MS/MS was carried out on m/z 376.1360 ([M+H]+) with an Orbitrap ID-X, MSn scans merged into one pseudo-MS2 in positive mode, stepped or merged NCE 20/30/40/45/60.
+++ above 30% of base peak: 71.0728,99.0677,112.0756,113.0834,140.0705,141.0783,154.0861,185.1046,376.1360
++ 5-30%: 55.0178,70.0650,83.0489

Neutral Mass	375.1294
Formula	C17H20F3NO5
Fragments	185.1046 C9H15NO3+, 154.0861 C8H12NO2+, 141.0783 C7H11NO2+, 140.0705 C7H10NO2+, 113.0834 C6H11NO+, 112.0756 C6H10NO+, 99.0677 C5H9NO+, 71.0728 C4H9N+
Smiles	O=C(COc1ccccc1OCC(F)(F)F)N1CCOCC12CCOC2
